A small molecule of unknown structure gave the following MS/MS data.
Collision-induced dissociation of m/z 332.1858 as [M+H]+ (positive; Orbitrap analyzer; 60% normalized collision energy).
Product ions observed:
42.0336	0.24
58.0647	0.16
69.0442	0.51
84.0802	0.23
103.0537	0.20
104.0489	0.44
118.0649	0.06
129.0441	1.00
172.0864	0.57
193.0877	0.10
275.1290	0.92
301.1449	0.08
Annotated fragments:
275.1290 C17H15N4+, 69.0442 C3H5N2+, 42.0336 C2H4N+
Fragment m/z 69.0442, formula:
C3H5N2+
Formula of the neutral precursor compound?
C20H21N5
Proposed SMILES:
CN1CCN(c2nnc(-c3ccccc3)c(-c3ccccc3)n2)CC1
What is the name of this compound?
3-(4-methylpiperazino)-5,6-diphenyl-1,2,4-triazine
